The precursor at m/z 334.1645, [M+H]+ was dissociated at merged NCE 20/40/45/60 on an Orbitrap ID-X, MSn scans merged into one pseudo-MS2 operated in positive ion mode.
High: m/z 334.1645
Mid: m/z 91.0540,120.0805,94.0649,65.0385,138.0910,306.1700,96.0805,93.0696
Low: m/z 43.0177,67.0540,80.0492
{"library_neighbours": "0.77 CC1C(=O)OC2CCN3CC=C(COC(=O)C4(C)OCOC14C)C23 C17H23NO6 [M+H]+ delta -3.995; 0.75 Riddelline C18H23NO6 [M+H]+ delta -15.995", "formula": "C18H23NO5", "fragments": "306.1700 C17H24NO4+", "neutral_losses": "CO (carbon monoxide) to 306.1700", "class": "Alkaloids and derivatives", "smiles": "C12=CCN3CCC(OC(=O)C(=CC)CC(=C)C(C)(O)C(=O)OC1)C23", "name": "Seneciphylline", "main_genus": "Senecio"}
